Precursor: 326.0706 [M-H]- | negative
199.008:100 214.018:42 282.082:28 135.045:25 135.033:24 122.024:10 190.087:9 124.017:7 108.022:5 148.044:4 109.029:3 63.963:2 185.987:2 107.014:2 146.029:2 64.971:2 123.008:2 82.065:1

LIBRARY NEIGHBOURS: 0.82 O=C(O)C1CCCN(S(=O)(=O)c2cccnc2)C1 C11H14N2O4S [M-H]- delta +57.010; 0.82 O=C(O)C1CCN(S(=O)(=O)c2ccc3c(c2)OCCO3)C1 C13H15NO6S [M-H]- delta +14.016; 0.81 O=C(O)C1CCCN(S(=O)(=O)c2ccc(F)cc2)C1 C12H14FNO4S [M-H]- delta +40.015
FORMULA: C14H17NO6S
FRAGMENTS: 282.082 C13H16NO4S-, 214.018 C8H8NO4S-, 199.008 C8H7O4S-, 148.044 C5H10NO2S-, 135.045 C8H7O2-, 109.029 C6H5O2-, 108.022 C6H4O2-
SMILES: O=C(O)C1CCN(S(=O)(=O)c2ccc3c(c2)OCCO3)CC1
NAME: 1-(2,3-dihydro-1,4-benzodioxine-6-sulfonyl)piperidine-4-carboxylic acid
INSTRUMENT: Bruker timsTOF Pro 2
COLLISION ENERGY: 40 eV
CCS: 172.4
